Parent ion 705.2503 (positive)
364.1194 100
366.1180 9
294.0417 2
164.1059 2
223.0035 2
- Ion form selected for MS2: [2M+Na]+
- Neutral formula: C16H23NO5S
- Fragmentation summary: 364.1194 C16H23NNaO5S+
- Structure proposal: CCC(C)(C)NC(=O)CCS(=O)(=O)c1ccc2c(c1)OCCO2
- Which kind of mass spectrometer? Bruker timsTOF Pro 2
- Collision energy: 60 eV
- Collision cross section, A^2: 272.0
